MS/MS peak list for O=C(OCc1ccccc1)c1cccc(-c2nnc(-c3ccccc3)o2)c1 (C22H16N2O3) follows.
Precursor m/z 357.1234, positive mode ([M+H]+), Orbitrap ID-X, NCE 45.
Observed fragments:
strong (>30%): 314.118 239.070 105.033 91.054
medium (5-30%): 357.123 249.066 95.049
weak (<5%): 104.049
